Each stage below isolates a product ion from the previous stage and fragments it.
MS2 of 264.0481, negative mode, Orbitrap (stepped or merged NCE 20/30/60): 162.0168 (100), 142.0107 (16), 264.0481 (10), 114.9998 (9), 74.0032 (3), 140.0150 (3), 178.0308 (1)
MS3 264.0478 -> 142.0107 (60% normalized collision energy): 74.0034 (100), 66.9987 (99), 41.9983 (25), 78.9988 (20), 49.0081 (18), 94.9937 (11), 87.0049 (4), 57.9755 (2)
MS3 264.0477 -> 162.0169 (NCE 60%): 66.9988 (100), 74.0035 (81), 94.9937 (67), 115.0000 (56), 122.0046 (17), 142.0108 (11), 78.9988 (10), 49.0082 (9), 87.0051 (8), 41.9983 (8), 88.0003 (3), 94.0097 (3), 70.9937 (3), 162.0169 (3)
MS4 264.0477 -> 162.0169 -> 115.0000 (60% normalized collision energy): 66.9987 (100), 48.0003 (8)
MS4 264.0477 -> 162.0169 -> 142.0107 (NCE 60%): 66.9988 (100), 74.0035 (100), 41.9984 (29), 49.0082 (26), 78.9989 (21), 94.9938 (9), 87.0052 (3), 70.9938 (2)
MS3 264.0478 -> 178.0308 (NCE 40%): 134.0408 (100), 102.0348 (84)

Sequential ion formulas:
C10H9F3NO4- -(C4H7FO3)-> C6H2F2NO-
C10H9F3NO4- -(C4H6O3)-> C6H3F3NO- -(CH2FN)-> C5HF2O-
C10H9F3NO4- -(C4H6O3)-> C6H3F3NO- -(FH)-> C6H2F2NO-
C10H9F3NO4- -(CH4F2O2)-> C9H5FNO2-
1. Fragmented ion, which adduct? [M-H]-
2. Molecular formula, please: C10H10F3NO4
3. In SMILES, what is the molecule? CC(O)(Cn1cc(C(F)(F)F)ccc1=O)C(=O)O
